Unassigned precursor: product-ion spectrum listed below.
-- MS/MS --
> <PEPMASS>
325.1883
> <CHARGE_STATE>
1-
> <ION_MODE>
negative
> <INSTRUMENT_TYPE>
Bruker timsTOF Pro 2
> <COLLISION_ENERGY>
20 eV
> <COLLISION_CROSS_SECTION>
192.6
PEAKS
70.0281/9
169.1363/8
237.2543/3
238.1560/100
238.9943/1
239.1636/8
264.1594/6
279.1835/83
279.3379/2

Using [M+HCOO]-, the arithmetic 325.1883 - 44.9982 gives 280.1901 Da for M.
The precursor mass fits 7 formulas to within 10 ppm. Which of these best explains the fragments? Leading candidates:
C14H24N4O2 +0.6 ppm, 97%
C9H25ClN8 +3.7 ppm, 97%
C12H29N2O3P -5.3 ppm, 97%
C13H29ClN2O2 -5.9 ppm, 86%
C14H24N4O2 and C9H25ClN8 tie on the fragments. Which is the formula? C14H24N4O2 (+0.6 ppm, RDBE 5).
Taking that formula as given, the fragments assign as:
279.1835 C14H23N4O2-, loss of formic acid from the adduct (CH2O2)
238.1560 C12H20N3O2-, loss of C3H5NO2
169.1363 C9H17N2O-, loss of C6H8N2O3
70.0281 C3H4NO-, loss of C12H21N3O3
Fragment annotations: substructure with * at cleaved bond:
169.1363 *C(=O)NCC1CCCN1CCC
With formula C14H24N4O2, the structure that explains the spectrum is CCCN1CCCC1CNC(=O)Nc1c(C)noc1C.
